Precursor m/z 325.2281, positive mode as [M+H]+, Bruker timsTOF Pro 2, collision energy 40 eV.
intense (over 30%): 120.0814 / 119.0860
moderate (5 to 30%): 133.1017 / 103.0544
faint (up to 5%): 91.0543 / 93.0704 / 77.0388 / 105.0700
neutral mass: 324.2202
precursor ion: C21H29N2O+
fragments: 133.1017 C10H13+, 120.0814 C8H10N+, 119.0860 C9H11+, 103.0544 C8H7+, 91.0543 C7H7+
formula: C21H28N2O
rdbe: 9
name: N-[2-(dimethylamino)-2-phenylethyl]-3-(2,4-dimethylphenyl)propanamide
smiles: Cc1ccc(CCC(=O)NCC(c2ccccc2)N(C)C)c(C)c1
